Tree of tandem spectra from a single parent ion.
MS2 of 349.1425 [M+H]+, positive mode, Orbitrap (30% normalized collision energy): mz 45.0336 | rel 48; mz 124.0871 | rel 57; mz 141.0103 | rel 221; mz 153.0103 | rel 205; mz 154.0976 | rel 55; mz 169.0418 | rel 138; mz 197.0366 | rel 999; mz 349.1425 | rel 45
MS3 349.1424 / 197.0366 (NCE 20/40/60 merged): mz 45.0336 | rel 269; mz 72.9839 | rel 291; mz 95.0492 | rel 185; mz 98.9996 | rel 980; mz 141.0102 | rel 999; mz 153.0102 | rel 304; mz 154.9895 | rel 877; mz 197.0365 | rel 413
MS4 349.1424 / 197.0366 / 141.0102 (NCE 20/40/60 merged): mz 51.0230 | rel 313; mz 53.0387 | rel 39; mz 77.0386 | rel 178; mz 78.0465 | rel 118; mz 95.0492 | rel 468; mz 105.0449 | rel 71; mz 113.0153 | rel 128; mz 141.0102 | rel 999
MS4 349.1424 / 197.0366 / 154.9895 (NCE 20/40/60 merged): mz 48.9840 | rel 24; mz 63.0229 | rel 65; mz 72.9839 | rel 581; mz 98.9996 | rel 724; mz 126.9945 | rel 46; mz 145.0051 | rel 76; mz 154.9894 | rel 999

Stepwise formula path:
C17H22ClN4O2+, minus C7H12N4 gives C10H10ClO2+, minus C3H4O gives C7H6ClO+
C17H22ClN4O2+, minus C7H12N4 gives C10H10ClO2+, minus C3H6 gives C7H4ClO2+
Candidate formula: C17H21ClN4O2
What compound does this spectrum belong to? 1-[1-(5-chloro-2-propoxybenzoyl)azetidin-3-yl]-3,5-dimethyl-1H-1,2,4-triazole
Translate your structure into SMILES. CCCOc1ccc(Cl)cc1C(=O)N1CC(n2nc(C)nc2C)C1
